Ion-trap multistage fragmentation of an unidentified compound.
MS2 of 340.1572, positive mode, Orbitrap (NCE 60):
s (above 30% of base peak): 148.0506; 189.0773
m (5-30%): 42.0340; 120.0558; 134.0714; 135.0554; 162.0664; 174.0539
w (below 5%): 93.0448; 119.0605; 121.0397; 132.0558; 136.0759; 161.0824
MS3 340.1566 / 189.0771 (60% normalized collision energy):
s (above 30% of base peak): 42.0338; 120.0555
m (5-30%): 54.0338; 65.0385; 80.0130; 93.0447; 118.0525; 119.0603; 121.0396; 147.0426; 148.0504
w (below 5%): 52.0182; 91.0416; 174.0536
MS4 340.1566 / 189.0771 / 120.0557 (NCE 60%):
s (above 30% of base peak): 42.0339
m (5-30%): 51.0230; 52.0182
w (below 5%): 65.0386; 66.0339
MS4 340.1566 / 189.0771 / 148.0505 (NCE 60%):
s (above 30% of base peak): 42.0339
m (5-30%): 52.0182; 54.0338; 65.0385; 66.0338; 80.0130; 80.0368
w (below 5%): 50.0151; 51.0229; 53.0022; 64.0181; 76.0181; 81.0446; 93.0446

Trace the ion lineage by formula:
C18H19FN5O+, minus C9H10FN gives C9H9N4O+, minus C2H3N gives C7H6N3O+
Question: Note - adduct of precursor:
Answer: [M+H]+
Question: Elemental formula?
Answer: C18H18FN5O
Question: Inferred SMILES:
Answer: Cn1cc(-c2nn(C)cc2C(=O)Nc2ccc(F)c(C3CC3)c2)cn1
